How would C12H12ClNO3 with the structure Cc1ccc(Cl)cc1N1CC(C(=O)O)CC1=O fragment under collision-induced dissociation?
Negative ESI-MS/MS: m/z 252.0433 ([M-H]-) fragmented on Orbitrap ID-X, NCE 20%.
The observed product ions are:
{"peaks": [[99.0083, 100], [208.0527, 61], [252.0425, 35], [222.0319, 12], [140.0266, 6], [67.0184, 3]]}
